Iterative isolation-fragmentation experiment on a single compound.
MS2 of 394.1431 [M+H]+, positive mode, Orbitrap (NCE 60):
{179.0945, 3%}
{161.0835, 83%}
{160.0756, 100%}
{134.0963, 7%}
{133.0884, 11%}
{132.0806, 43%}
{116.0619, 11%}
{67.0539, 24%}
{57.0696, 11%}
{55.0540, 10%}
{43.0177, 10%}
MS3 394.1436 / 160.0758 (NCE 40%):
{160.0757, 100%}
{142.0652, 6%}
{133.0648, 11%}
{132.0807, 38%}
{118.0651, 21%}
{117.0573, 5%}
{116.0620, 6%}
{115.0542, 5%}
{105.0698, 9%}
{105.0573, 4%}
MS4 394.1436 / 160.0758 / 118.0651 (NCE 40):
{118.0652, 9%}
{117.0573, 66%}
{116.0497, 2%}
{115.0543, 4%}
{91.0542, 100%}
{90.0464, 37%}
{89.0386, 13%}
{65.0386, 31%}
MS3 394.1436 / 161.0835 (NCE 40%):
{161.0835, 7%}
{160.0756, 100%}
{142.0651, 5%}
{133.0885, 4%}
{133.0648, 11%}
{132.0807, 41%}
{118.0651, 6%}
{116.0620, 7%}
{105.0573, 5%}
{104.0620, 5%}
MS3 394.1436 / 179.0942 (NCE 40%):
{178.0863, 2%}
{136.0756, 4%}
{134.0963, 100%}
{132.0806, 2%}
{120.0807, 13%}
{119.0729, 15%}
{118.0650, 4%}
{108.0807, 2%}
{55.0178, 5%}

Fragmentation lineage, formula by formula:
C18H24N3O5S+, minus C8H14N2O4S gives C10H10NO+, minus C2H2O gives C8H8N+
C18H24N3O5S+, minus C8H13N2O4S gives C10H11NO+
C18H24N3O5S+, minus C8H11N2O3S gives C10H13NO2+
Formula	C18H23N3O5S
Smiles	CN(c1cccc(CCC(=O)O)c1)S(=O)(=O)c1cnn(C2CCOCC2)c1
